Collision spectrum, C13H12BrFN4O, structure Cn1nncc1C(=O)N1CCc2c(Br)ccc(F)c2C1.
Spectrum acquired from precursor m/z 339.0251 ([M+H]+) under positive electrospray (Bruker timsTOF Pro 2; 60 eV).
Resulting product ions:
Tall (> 30 %): m/z 133.0452 [C9H6F+], 134.0532 [C9H7F+], 148.0561 [C9H7FN+], 150.0480, 177.0589
Medium (5–30 %): m/z 122.0533 [C8H7F+], 139.0618 [C5H7N4O+], 159.0487 [C10H6FN+], 176.0510 [C10H7FNO+]
Short (≤ 5 %): m/z 84.0562 [C3H6N3+], 101.0390 [C8H5+], 121.0455 [C8H6F+], 132.0371 [C9H5F+], 158.0406 [C10H5FN+], 225.9647, 227.9822 [C9H8BrFN+]
Collision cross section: 169.9
